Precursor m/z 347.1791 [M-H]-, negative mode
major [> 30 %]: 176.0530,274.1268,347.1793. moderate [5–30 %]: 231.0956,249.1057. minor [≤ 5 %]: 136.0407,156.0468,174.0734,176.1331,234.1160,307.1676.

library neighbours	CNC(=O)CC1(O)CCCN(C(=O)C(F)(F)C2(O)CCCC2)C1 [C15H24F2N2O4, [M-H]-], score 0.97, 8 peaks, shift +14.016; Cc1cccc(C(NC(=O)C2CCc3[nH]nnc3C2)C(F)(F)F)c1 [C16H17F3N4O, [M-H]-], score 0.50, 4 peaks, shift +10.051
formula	C16H26F2N2O4
fragments	274.1268 C13H18F2NO3-, 249.1057 C10H15F2N2O3-, 176.0530 C7H8F2NO2-
smiles	CNC(=O)CC1(O)CCCN(C(=O)C(F)(F)C2(O)CCCCC2)C1
instrument	Bruker timsTOF Pro 2
collision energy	20 eV
ccs	175.1
